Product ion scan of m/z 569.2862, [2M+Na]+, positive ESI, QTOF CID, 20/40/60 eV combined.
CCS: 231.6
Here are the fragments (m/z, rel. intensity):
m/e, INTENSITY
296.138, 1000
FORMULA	C15H19N3O2
